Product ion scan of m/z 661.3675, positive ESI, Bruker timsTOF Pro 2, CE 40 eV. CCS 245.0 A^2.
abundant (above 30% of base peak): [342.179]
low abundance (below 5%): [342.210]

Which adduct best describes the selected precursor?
[2M+Na]+
Neutral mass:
319.1896
Formula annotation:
C17H25N3O3
Key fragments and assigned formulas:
342.179 C17H25N3NaO3+
